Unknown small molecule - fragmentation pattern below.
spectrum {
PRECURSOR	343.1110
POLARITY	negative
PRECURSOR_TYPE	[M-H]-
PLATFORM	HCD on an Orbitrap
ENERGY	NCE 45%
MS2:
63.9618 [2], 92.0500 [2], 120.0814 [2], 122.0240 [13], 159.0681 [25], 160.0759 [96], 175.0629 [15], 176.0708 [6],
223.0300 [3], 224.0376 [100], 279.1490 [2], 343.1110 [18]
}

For [M-H]- the neutral molecule weighs 343.1110 + 1.0073 = 344.1183.
Accurate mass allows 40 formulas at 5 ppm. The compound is C18H20N2O3S (-3.4 ppm, 10 rings plus double bonds).
Which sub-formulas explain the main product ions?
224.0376 C10H10NO3S-, loss of C8H9N
160.0759 C10H10NO-, loss of C8H9NO2S
159.0681 C10H9NO-, loss of C8H10NO2S
Identity: N-[4-[(2,6-dimethylphenyl)sulfamoyl]phenyl]cyclopropanecarboxamide, C18H20N2O3S, structure Cc1cccc(C)c1NS(=O)(=O)c1ccc(NC(=O)C2CC2)cc1.
